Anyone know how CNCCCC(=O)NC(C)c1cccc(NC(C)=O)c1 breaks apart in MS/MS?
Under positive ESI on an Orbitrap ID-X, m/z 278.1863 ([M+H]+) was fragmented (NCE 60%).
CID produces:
strong (>30%): 86.060 [C4H8NO+] 120.080 [C8H10N+]
medium (5-30%): 44.013 [CH2NO+] 69.033 [C4H5O+] 100.075 [C5H10NO+] 162.091 [C10H12NO+]
weak (<5%): 41.038 [C3H5+] 43.018 [C2H3O+] 43.054 [C3H7+] 93.070 103.054 [C8H7+] 144.080 [C10H10N+]
